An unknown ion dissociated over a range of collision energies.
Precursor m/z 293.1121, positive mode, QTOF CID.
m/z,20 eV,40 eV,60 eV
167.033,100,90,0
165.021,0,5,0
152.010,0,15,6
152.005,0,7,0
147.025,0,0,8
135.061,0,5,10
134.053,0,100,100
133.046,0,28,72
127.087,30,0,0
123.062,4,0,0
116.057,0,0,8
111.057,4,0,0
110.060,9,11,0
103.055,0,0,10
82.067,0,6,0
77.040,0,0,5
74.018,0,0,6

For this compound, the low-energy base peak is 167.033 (C9H8FS+) and the high-energy base peak is 134.053 (C9H7F+).
Q: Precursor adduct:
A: [M+H]+
Q: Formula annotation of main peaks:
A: 167.033 C9H8FS+, 134.053 C9H7F+, 133.046 C9H6F+, 127.087 C6H11N2O+, 110.060 C6H8NO+
Q: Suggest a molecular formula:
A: C15H17FN2OS
Q: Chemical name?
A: N-[(3,5-dimethyl-1,2-oxazol-4-yl)methyl]-8-fluoro-3,4-dihydro-2H-1-benzothiopyran-4-amine
Q: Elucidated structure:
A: Cc1noc(C)c1CNC1CCSc2c(F)cccc21
